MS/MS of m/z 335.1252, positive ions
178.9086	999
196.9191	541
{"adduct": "[M+Na]+", "formula": "C19H20O4", "precursor_ion": "C19H20NaO4+", "instrument": "Orbitrap ID-X", "collision_energy": "NCE 30%"}
